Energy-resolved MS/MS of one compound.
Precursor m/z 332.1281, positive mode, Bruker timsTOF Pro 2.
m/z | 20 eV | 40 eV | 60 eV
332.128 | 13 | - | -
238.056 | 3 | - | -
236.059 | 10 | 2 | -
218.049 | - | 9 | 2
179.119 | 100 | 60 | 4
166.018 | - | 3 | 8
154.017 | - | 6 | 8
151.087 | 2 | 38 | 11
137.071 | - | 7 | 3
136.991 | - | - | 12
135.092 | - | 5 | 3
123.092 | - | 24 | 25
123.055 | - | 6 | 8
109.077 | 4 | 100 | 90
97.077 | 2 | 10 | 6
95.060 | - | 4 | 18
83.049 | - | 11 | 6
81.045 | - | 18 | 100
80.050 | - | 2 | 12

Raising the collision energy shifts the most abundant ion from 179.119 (C10H15N2O+) to 81.045 (C4H5N2+).
1. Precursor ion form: [M+H]+
2. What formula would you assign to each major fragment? 179.119 C10H15N2O+, 151.087 C8H11N2O+, 136.991 C6H2ClN2+, 123.092 C7H11N2+, 109.077 C6H9N2+, 97.077 C5H9N2+, 95.060 C5H7N2+, 83.049 C5H7O+
3. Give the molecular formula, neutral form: C16H18ClN5O
4. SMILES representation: CCn1cc(C2OCCCC2Nc2ncc(C#N)cc2Cl)cn1
5. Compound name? 5-chloro-6-{[(2R,3S)-2-(1-ethyl-1H-pyrazol-4-yl)oxan-3-yl]amino}pyridine-3-carbonitrile
